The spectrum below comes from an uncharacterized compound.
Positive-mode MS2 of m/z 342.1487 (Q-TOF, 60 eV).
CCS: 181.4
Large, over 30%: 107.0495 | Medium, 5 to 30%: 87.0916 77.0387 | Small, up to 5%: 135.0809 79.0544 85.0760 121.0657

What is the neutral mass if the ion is [M+H]+? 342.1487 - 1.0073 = 341.1414 Da.
Accurate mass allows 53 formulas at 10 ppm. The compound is C15H23N3O4S (+1.5 ppm, 6 rings plus double bonds).
Assign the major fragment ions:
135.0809 C9H11O+, loss of C6H13N3O3S
107.0495 C7H7O+, loss of C8H17N3O3S; hydroxybenzyl
87.0916 C4H11N2+, loss of C11H13NO4S
77.0387 C6H5+, loss of C9H19N3O4S; phenyl
The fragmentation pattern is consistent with CCOc1ccc(CCC(=O)N2CCN(S(N)(=O)=O)CC2)cc1, formula C15H23N3O4S.
